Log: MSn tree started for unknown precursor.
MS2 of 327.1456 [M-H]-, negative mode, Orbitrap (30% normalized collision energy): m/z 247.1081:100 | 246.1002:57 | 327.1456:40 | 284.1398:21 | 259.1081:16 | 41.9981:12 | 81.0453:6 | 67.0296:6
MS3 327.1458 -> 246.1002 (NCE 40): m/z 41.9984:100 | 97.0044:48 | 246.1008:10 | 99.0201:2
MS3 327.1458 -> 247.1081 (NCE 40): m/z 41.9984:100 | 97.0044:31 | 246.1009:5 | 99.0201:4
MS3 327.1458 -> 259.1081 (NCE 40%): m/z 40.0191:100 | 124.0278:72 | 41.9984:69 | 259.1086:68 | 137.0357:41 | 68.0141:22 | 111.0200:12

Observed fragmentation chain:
C17H19N4O3- -(C4H5N2)-> C13H14N2O3-
C17H19N4O3- -(C4H4N2)-> C13H15N2O3-
C17H19N4O3- -(C3H4N2)-> C14H15N2O3-
Top-ranked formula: C17H20N4O3
Compound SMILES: c1ccc(OC)cc1CCCN1C(=O)NC(Cc2cnc[nH]2)C1=O
